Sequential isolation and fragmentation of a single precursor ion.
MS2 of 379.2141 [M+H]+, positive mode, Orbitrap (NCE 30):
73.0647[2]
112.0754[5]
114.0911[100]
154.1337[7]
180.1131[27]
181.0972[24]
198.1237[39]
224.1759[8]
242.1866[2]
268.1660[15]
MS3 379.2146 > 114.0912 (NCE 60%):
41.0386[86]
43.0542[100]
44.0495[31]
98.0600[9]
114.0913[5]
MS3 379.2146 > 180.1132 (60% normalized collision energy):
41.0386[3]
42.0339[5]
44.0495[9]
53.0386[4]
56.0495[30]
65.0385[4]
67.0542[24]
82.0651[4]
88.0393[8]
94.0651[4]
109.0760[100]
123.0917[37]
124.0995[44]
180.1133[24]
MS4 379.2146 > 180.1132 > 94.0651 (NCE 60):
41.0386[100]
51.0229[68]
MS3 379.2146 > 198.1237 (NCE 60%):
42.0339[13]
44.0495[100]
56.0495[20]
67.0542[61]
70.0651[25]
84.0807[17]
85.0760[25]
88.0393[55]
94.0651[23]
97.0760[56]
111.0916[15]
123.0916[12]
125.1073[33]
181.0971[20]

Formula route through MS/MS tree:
C19H28FN4O3+ -(C13H16FN3O2)-> C6H12NO+
C19H28FN4O3+ -(C10H14FNO2)-> C9H14N3O+ -(C3H6N2O)-> C6H8N+
C19H28FN4O3+ -(C10H12FNO)-> C9H16N3O2+
FORMULA: C19H27FN4O3
SMILES: CC(C)C(=O)NCCNC(=O)C1CCCN(C(=O)Nc2ccccc2F)C1
